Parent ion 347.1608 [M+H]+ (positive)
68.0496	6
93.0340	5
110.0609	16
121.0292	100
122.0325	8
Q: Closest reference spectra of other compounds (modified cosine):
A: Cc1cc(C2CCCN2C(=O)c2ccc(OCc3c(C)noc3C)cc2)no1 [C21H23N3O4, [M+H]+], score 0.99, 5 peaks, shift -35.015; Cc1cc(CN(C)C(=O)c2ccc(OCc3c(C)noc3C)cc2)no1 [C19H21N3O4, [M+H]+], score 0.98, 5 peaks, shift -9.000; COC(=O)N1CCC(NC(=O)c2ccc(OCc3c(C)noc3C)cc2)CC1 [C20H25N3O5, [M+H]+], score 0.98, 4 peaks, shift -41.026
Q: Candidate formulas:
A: C18H22N2O5 (+1.9 ppm), C17H27ClO5 (-3.4 ppm), C21H24F2S (-9.1 ppm), C15H23F5O3 (-9.3 ppm); 66 CHNOPSFCl formulas within 10 ppm
Q: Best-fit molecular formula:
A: C18H22N2O5
Q: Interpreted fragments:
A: 121.0292 C7H5O2+, 110.0609 C6H8NO+, 93.0340 C6H5O+, 68.0496 C4H6N+
Q: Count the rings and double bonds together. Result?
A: 9
Q: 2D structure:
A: C(CN(C)C(=O)c1ccc(OCc2c(C)noc2C)cc1)C(=O)OC
Q: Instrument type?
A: Bruker timsTOF Pro 2
Q: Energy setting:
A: 40 eV
Q: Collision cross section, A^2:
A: 190.0
